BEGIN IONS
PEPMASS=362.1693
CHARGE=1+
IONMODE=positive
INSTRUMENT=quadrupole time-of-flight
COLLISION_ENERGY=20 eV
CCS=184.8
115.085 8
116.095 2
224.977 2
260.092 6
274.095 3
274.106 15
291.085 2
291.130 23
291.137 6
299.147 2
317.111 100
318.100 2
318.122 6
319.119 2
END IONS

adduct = [M+NH4]+
formula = C16H19F3N2O3
smiles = CC1CCC(C(N)=O)CN1C(=O)Cc1ccc(OC(F)(F)F)cc1
name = 6-methyl-1-{2-[4-(trifluoromethoxy)phenyl]acetyl}piperidine-3-carboxamide
